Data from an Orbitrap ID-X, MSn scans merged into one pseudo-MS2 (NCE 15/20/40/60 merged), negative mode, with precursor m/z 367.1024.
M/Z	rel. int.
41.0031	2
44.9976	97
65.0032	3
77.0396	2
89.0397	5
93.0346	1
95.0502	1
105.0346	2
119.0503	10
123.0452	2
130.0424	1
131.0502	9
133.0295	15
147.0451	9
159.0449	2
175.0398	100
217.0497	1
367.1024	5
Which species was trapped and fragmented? [M+HCOO]-. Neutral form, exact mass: 322.1053. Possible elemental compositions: C7H17F3N6O3S (+2.2 ppm), C16H18O7 (-3.3 ppm), C11H20FN4O2PS (+4.1 ppm); 35 CHNOPSFCl formulas within 5 ppm. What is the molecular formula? C16H18O7. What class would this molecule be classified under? Phenylpropanoids and polyketides > Coumarins and derivatives > Coumarin glycosides. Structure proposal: C1(Oc2ccc3c(C)cc(=O)oc3c2)OC(C)C(O)C(O)C1O.
